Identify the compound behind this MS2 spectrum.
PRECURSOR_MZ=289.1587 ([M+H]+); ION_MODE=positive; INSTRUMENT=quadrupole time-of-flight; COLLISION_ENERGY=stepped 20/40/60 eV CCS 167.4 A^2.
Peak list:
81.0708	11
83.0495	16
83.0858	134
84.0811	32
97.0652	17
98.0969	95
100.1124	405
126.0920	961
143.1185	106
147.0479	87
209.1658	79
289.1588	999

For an [M+H]+ ion, the uncharged species has mass 289.1587 - 1.0073 = 288.1514 Da.
Within 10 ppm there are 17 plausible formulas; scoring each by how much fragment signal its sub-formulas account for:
C11H18F2N6O +1.4 ppm, 95%
C13H24N2O3S +2.3 ppm, 99%
C8H19F3N6O2 -2.6 ppm, 44%
C9H23F2N4O2P -4.3 ppm, 44%
C14H17FN6 +5.4 ppm, 34%
C13H24N2O3S was retained as the molecular formula: +2.3 ppm, RDBE 3, best fragment agreement.
Breaking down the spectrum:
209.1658 C12H21N2O+, loss of CH4O2S
147.0479 C6H11O2S+, loss of C7H14N2O
143.1185 C7H15N2O+, loss of C6H10O2S
126.0920 C7H12NO+, loss of C6H13NO2S
100.1124 C6H14N+, loss of C7H11NO3S
98.0969 C6H12N+, loss of C7H13NO3S
83.0858 C6H11+, loss of C7H14N2O3S
Structural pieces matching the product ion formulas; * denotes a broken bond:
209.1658 *CC1(CNC(=O)N2CCC(CC)C2)CC1
147.0479 *CC1(CS(C)(=O)=O)CC1
143.1185 *NC(=O)N1CCC(CC)C1
126.0920 *C(=O)N1CCC(CC)C1
Best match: C1CN(C(=O)NCC2(CS(C)(=O)=O)CC2)CC1CC [C13H24N2O3S]
